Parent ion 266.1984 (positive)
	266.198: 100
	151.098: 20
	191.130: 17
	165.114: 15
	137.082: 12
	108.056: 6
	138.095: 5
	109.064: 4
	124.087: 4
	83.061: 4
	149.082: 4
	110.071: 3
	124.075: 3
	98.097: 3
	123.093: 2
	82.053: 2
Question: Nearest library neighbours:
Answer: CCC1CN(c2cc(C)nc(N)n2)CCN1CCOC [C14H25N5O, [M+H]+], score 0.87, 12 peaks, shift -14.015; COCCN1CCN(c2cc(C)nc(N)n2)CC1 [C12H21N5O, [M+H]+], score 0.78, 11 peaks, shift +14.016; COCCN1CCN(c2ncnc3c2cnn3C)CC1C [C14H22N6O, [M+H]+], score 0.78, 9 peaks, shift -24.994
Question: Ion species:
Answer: [M+H]+
Question: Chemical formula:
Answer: C13H23N5O
Question: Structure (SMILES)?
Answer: Cc1cc(N2CCN(CC(C)O)C(C)C2)nc(N)n1
Question: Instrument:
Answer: Bruker timsTOF Pro 2
Question: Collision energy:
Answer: 20/40/60 eV combined
Question: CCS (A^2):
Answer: 167.8
